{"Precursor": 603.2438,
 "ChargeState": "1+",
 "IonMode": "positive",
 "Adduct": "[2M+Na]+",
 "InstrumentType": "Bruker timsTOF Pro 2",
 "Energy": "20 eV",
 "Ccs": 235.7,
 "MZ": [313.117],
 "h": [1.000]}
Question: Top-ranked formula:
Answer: C15H18N2O4
Question: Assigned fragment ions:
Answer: 313.117 C15H18N2NaO4+
